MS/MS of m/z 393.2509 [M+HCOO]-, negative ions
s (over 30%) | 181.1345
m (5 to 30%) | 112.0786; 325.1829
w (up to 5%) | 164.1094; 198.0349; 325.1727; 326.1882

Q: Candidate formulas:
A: C19H32N4O2 (+0.5 ppm), C12H32N10S (-1.5 ppm), C14H33ClN8 (+2.9 ppm), C15H28N10 (+8.2 ppm), C19H37FO2S (+8.2 ppm); 14 CHNOPSFCl formulas within 10 ppm
Q: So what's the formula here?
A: C19H32N4O2
Q: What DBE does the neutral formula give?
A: 6
Q: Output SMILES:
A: C1CCN(C(=O)NCC2CCN(C3CC3)C2)CC1C(=O)NCC1CC1
Q: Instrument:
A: Bruker timsTOF Pro 2
Q: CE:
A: 40 eV
Q: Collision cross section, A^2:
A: 201.2
